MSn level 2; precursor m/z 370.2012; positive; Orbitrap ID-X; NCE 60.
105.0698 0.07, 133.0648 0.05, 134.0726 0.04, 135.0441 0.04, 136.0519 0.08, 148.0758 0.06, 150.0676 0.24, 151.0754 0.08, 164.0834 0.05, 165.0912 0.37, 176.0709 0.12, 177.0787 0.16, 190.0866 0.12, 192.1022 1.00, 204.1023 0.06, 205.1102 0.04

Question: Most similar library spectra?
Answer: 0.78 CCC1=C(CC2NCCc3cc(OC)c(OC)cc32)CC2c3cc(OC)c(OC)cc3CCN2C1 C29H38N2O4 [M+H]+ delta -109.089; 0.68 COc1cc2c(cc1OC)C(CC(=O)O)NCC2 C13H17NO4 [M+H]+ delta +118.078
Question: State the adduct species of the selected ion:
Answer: [M+H]+
Question: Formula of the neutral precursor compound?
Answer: C22H27NO4
Question: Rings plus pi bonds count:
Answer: 10
Question: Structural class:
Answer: Alkaloids and derivatives / Protoberberine alkaloids and derivatives
Question: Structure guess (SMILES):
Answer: COc1cc2c(cc1OC)C1C(C)c3ccc(OC)c(OC)c3CN1CC2
Question: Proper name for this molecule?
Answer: Corydaline
